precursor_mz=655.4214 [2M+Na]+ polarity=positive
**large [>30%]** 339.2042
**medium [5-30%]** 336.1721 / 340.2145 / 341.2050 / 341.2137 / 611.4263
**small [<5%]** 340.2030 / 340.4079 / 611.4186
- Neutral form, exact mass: 316.2151
- From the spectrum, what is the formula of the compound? C19H28N2O2
- What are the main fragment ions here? 339.2042 C19H28N2NaO2+
- Instrument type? Bruker timsTOF Pro 2
- Energy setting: stepped 20/40/60 eV
- CCS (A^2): 246.1
